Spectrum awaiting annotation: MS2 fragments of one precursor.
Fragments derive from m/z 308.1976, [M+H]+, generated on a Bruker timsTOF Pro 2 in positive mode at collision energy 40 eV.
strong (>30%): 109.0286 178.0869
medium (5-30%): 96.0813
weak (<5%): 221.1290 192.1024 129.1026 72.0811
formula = C16H25N3O3
smiles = CCCNC(=O)CN1CCC(NC(=O)c2coc(C)c2)CC1
